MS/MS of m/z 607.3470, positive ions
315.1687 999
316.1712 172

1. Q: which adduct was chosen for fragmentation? [2M+Na]+
2. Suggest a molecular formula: C16H24N2O3
3. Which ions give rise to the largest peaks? 315.1687 C16H24N2NaO3+
4. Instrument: Bruker timsTOF Pro 2
5. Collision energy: 20 eV
6. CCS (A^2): 238.4
